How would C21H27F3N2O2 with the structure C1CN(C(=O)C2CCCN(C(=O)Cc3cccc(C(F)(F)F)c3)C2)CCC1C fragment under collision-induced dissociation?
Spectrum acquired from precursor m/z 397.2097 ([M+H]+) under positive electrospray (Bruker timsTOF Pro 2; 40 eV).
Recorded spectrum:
strong (>30%): 84.0812 100.1123 112.0763 270.1111
medium (5-30%): 159.0422 211.1816 379.2005 397.2112
Ion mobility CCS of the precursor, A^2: 187.4
